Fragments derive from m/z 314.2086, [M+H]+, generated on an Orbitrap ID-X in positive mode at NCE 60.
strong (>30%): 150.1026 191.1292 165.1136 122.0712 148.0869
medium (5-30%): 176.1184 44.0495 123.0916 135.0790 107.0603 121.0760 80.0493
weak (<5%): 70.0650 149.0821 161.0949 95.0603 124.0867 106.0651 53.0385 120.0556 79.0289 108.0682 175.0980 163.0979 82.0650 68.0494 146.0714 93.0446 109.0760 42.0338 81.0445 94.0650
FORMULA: C16H23N7
SMILES: CCc1cc(N2CCN(c3ccc(N(C)C)nn3)CC2)ncn1
NAME: 6-[4-(6-Ethylpyrimidin-4-yl)piperazin-1-yl]-N,N-dimethylpyridazin-3-amine
